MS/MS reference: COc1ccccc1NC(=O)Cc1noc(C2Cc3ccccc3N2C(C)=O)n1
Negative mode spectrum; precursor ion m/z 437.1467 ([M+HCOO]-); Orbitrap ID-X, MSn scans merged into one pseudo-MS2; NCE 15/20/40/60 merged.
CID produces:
strong (>30%): 349.130 391.141
medium (5-30%): 44.998 65.998 116.050 189.054 189.066 204.078
